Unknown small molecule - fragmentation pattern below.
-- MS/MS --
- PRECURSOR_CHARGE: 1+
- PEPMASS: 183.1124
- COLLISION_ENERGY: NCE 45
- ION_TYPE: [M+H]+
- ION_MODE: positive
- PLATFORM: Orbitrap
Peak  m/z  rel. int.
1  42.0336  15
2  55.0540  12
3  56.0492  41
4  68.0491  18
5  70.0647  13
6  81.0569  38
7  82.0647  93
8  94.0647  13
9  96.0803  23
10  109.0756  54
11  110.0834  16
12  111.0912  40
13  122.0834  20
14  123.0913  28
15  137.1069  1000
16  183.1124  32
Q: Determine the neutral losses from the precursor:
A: CH2O2 (formic acid (or H2O + CO)) to 137.1069; C3H6O2 (C3H6O2 (methyl acetate or propionic acid)) to 109.0756
Q: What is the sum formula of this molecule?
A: C9H14N2O2
Q: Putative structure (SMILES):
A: Cc1nn(C)c(C)c1C(C)C(=O)O
